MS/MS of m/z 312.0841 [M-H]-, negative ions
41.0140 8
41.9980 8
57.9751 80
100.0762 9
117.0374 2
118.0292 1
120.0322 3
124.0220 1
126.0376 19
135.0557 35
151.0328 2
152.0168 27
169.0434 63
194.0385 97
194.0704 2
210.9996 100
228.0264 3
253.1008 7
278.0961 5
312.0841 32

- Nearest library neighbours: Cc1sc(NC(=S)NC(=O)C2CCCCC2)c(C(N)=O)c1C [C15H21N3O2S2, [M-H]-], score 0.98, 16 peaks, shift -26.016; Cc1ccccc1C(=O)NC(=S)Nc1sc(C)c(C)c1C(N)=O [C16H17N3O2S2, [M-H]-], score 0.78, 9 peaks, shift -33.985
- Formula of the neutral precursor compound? C13H19N3O2S2
- Sum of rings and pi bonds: 6
- Which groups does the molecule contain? amide; thiophene
- SMILES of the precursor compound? Cc1sc(NC(=S)NC(=O)CC(C)C)c(C(N)=O)c1C
- Instrument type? Orbitrap ID-X
- Which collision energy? merged NCE 20/30/60
